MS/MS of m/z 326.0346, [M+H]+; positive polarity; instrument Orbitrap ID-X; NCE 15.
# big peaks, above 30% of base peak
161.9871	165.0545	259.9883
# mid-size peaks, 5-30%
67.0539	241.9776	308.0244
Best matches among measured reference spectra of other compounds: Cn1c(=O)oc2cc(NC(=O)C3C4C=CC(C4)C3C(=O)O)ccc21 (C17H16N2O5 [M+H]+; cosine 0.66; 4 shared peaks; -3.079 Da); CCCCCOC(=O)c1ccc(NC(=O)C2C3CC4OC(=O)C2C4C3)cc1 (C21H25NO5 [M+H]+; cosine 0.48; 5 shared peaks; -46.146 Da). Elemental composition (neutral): C15H13Cl2NO3. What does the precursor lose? H2O (water) to 308.0244. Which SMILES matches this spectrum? O=C(O)C1C2C=CC(C2)C1C(=O)Nc1ccc(Cl)c(Cl)c1.
